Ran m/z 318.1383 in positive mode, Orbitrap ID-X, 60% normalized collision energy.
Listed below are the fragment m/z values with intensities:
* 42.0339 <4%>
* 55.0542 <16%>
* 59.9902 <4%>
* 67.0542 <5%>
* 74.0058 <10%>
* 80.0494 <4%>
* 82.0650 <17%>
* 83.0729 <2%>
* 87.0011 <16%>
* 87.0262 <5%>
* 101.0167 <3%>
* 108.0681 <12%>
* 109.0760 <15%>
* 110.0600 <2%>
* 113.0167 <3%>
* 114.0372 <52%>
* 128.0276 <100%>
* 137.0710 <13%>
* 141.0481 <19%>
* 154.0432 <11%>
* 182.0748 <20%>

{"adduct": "[M+H]+", "formula": "C15H19N5OS", "smiles": "Cc1nsc(N2CCC(COc3ccc(C4CC4)nn3)C2)n1"}
